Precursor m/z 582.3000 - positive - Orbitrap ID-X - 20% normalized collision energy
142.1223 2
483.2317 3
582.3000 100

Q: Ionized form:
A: [M+Na]+
Q: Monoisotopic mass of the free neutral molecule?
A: 559.3105
Q: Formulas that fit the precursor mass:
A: C26H45N3O10 (+0.5 ppm), C24H45ClF3N5O4 (-0.8 ppm), C22H44ClF6N5O2 (+3.6 ppm), C29H51FNO2PS2 (+4.5 ppm); 106 CHNOPSFCl formulas within 5 ppm
Q: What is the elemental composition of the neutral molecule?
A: C26H45N3O10
Q: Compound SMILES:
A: C(=O)(NC(C(=O)OC(C)C(=O)NC(C(=O)O)C(C)C)C(C)C)C(OC(=O)C(NC(=O)C(C)O)C(C)C)C(C)C
